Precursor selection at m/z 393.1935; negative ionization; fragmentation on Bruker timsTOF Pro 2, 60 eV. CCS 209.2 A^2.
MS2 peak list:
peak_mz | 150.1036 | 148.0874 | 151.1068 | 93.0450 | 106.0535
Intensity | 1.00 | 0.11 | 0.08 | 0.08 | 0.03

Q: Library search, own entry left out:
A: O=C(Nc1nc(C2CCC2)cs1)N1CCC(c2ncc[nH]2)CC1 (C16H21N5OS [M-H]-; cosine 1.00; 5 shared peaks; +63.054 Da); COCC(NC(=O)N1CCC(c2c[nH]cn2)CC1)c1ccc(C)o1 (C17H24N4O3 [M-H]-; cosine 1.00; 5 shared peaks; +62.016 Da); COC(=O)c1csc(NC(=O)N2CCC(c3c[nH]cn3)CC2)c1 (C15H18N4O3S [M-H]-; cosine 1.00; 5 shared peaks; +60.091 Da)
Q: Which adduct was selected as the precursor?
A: [M+HCOO]-
Q: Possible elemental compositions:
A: C21H24N4O (+0.8 ppm), C15H29ClN4O3 (+7.1 ppm), C10H24N10O4 (-8.3 ppm), C18H34ClO2P (-9.2 ppm); 36 CHNOPSFCl formulas within 10 ppm
Q: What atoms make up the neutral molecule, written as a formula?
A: C21H24N4O
Q: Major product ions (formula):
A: 150.1036 C8H12N3-; 148.0874 C8H10N3-; 93.0450 C5H5N2-
Q: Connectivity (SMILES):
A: CC(NC(=O)N1CCC(c2c[nH]cn2)CC1)c1cccc2ccccc12
